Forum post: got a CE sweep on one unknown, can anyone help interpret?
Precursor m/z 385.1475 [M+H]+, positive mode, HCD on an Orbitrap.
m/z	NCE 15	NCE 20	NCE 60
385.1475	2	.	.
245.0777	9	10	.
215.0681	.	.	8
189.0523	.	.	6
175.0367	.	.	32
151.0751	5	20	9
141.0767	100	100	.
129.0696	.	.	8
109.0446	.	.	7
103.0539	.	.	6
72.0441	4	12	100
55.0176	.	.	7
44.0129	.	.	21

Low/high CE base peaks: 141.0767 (C5H9N4O+) / 72.0441 (C3H6NO+).
- Which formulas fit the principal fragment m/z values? 175.0367 C8H6F3O+; 141.0767 C5H9N4O+; 72.0441 C3H6NO+; 44.0129 CH2NO+
- What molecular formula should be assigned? C17H19F3N4O3
- Molecular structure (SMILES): O=C(CCn1ccnn1)NC1(c2cccc(OC(F)(F)F)c2)CCOCC1
